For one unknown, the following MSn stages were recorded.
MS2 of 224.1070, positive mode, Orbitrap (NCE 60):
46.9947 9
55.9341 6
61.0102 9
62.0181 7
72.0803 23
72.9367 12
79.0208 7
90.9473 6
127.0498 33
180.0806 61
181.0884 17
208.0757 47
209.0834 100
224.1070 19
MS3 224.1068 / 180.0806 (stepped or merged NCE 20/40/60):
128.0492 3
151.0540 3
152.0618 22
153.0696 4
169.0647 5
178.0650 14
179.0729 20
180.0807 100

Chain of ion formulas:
C15H14NO+, minus C2H4O gives C13H10N+
adduct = [M+H-H2O]+
formula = C15H15NO2
class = Benzenoids > Benzene and substituted derivatives > Benzoic acids and derivatives
smiles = Cc1cccc(Nc2ccccc2C(=O)O)c1C
name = mefenamic acid
